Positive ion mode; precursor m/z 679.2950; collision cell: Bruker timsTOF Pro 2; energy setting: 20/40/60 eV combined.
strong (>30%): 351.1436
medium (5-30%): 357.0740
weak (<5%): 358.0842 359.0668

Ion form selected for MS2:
[2M+Na]+
Monoisotopic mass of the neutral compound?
328.1535
Write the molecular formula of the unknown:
C17H20N4O3
